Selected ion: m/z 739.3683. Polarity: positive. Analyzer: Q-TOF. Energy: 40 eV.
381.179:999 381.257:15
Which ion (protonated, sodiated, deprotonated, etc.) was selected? [2M+Na]+. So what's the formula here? C20H26N2O4. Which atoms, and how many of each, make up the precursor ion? C40H52N4NaO8+. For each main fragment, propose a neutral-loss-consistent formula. 381.179 C20H26N2NaO4+.
